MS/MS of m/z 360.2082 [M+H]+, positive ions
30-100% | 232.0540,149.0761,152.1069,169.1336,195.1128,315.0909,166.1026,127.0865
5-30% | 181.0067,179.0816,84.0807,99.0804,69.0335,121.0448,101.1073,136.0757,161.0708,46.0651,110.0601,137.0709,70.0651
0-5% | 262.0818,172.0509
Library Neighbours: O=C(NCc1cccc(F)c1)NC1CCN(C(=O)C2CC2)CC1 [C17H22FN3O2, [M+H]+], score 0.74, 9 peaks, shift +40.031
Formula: C20H26FN3O2
Diagnostic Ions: 84.0807 = tetrahydropyridinium (piperidine type)
Smiles: O=C(NCC1(c2ccc(F)cc2)CC1)NC1CCN(C(=O)C2CC2)CC1
Instrument: Orbitrap ID-X
Collision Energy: NCE 30%
